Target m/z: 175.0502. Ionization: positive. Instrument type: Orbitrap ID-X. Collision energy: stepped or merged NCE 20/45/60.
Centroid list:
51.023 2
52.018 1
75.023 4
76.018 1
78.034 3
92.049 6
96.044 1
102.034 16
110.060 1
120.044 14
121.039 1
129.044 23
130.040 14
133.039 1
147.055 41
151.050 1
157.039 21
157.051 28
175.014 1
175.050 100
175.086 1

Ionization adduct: [M+H]+
What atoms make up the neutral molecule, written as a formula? C9H6N2O2
Substructures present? carboxylic acid; benzene ring
Structural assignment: O=C(O)c1cccc2nccnc12
Chemical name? quinoxaline-5-carboxylic acid
